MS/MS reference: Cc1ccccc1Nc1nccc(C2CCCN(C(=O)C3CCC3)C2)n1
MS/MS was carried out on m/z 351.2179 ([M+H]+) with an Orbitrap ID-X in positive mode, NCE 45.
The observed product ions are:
55.0539, 33 (C4H7+)
120.0803, 2 (C8H10N+)
186.1019, 4 (C11H12N3+)
200.1174, 4 (C12H14N3+)
212.1177, 4 (C13H14N3+)
223.1223, 4 (C15H15N2+)
226.1335, 51 (C14H16N3+)
240.1488, 7 (C15H18N3+)
252.1489, 100 (C16H18N3+)
269.1755, 13 (C16H21N4+)
351.2174, 2 (C21H27N4O+)
